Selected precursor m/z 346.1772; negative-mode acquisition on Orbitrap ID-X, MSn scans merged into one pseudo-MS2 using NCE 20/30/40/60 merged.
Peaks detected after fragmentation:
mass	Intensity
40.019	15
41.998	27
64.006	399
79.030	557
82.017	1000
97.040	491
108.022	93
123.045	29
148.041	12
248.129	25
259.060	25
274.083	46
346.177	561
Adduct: [M-H]-
Formula: C18H25N3O4
Smiles: CCCCOc1ccc(C(C)NC(=O)c2cc(=O)[nH]n2C)cc1OC
